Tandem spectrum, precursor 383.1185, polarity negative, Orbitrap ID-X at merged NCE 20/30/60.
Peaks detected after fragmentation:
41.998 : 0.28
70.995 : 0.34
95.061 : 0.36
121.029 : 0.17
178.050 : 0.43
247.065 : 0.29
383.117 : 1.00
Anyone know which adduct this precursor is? [M-H]-
Formulas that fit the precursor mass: C19H20N4O3S (+0.4 ppm), C10H24Cl2F2N6O3 (+0.7 ppm), C14H27Cl2N4O2P (+2.4 ppm), C14H26ClF4O3P (+3.5 ppm), C20H21N2O4P (+4.9 ppm); 68 CHNOPSFCl formulas within 5 ppm
What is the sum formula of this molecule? C19H20N4O3S
Are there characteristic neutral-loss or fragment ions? 41.998 = cyanate
Candidate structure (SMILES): N(CCc1csc(-n2nc(C)cc2C)n1)C(=O)c1ccc(C(=O)OC)cc1
